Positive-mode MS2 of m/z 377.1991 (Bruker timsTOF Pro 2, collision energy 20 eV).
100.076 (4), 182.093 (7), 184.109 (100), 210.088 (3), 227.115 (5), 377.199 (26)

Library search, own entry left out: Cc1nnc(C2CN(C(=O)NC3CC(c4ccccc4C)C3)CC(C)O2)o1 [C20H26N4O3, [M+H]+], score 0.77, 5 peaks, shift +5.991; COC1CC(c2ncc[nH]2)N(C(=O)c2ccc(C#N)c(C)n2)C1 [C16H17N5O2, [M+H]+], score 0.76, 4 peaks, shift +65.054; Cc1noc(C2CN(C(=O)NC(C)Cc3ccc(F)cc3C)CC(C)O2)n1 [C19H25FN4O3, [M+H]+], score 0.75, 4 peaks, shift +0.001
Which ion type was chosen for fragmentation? [M+H]+
Calc. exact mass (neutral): 376.1911
Based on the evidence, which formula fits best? C19H25FN4O3
What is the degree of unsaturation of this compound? 9
Detected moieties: urea, benzene ring, morpholine, aryl fluoride
Propose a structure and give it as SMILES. CCC(Cc1ccc(F)cc1)NC(=O)N1CC(C)OC(c2nnc(C)o2)C1
